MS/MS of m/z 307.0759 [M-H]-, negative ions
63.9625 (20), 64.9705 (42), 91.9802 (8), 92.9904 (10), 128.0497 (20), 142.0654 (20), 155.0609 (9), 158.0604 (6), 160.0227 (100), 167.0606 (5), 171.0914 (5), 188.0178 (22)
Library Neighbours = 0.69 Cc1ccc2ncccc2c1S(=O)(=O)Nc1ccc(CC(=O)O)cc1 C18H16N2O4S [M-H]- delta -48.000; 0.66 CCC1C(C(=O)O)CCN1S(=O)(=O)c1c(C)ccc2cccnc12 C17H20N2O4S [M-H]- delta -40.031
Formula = C14H16N2O4S
Fragments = 188.0178 C10H6NOS-; 160.0227 C9H6NS-; 128.0497 C9H6N-; 64.9705 HO2S-; 63.9625 O2S-
Smiles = Cc1ccc2cccnc2c1S(=O)(=O)N(C)CCC(=O)O
Instrument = Bruker timsTOF Pro 2
Collision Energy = 60 eV
Ccs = 166.9
